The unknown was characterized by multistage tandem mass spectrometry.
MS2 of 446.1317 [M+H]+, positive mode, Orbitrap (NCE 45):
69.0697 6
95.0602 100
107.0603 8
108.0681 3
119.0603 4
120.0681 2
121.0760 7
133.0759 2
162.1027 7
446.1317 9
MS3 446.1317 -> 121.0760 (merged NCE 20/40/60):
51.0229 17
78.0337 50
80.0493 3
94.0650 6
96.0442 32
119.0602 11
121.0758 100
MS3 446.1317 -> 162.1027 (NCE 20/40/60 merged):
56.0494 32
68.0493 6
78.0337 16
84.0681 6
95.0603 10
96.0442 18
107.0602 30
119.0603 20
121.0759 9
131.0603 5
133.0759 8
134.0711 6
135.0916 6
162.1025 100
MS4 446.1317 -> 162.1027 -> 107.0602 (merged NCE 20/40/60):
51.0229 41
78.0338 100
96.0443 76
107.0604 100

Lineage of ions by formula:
C20H24N5O3S2+ -(C13H15N3O3S2)-> C7H9N2+
C20H24N5O3S2+ -(C11H12N2O3S2)-> C9H12N3+ -(C3H5N)-> C6H7N2+
Question: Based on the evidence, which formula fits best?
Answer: C20H23N5O3S2
Question: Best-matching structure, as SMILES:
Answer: O=S(=O)(c1cc(-c2noc(C3CCCC3)n2)cs1)N1CCN(c2ccccn2)CC1
Question: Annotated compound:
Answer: 1-{[4-(5-CYCLOPENTYL-1,2,4-OXADIAZOL-3-YL)THIOPHEN-2-YL]SULFONYL}-4-(PYRIDIN-2-YL)PIPERAZINE
